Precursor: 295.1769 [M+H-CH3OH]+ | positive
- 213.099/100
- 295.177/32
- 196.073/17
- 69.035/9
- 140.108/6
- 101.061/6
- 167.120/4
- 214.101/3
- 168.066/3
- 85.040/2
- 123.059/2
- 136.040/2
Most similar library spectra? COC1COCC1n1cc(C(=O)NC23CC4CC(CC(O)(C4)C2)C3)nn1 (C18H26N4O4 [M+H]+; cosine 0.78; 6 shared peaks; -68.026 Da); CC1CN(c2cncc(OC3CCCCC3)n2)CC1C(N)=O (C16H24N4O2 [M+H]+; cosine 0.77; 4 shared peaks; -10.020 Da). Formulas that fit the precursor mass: C15H26N4O4 (+1.3 ppm), C13H28F2N4OS (+2.0 ppm), C13H23FN8O (-6.3 ppm), C15H31FO4S (+9.6 ppm); 25 CHNOPSFCl formulas within 10 ppm. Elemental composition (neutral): C15H26N4O4. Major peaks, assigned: 213.099 C8H13N4O3+, 196.073 C8H10N3O3+, 69.035 C4H5O+. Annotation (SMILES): CCC(CC)(CNC(=O)c1cn(C2COCC2OC)nn1)OC. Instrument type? Bruker timsTOF Pro 2. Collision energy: stepped 20/40/60 eV. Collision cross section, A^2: 182.8.
